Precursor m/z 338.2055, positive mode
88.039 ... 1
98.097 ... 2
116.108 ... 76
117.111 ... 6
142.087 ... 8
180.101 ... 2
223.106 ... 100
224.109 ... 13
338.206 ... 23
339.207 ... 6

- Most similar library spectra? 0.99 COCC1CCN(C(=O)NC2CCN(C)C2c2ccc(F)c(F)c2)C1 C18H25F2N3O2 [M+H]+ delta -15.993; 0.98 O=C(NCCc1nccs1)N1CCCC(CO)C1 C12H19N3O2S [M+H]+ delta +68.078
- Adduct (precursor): [M+H]+
- Candidate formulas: C16H30F2NO2P (0.0 ppm), C15H26F3N3O2 (+1.5 ppm), C18H23N7 (-9.7 ppm); 25 CHNOPSFCl formulas within 10 ppm
- Based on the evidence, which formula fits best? C15H26F3N3O2
- Peak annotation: 223.106 C9H14F3N2O+, 142.087 C7H12NO2+, 116.108 C6H14NO+
- Which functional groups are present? alcohol, tertiary amine, urea, piperidine, trifluoromethyl
- Proper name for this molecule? 3-(hydroxymethyl)-N-{[1-(2,2,2-trifluoroethyl)piperidin-4-yl]methyl}piperidine-1-carboxamide
- Structure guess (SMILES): C1CN(CC(F)(F)F)CCC1CNC(=O)N1CCCC(CO)C1
- Instrument: Bruker timsTOF Pro 2
- Energy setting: 20 eV
- CCS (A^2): 172.7
